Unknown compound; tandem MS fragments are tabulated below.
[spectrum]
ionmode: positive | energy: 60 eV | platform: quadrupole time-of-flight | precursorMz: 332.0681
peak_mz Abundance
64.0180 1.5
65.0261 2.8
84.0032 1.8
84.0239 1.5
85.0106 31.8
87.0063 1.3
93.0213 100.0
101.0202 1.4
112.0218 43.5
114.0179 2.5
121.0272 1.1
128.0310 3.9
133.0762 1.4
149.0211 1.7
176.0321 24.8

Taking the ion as [M+H]+, the neutral mass is 332.0681 - 1.0073 = 331.0608 Da.
Taking C13H12F3N3O2S from the 84 candidates at 10 ppm (+1.8 ppm error, RDBE 8).
Going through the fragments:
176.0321 C7H5F3NO+, loss of C6H8N2OS
128.0310 C6H4F2N+, loss of C7H9FN2O2S
112.0218 C5H6NS+, loss of C8H7F3N2O2
93.0213 C5H3NO+, loss of C8H10F3N2OS
Candidate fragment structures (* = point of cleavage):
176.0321 *c1cccc(OCC(F)(F)F)n1
112.0218 *CCc1cscn1
93.0213 *Oc1cccc(*)n1
The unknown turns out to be N-[2-(1,3-thiazol-4-yl)ethyl]-6-(2,2,2-trifluoroethoxy)pyridine-2-carboxamide; its formula is C13H12F3N3O2S and its SMILES is c1(OCC(F)(F)F)cccc(C(=O)NCCc2cscn2)n1.
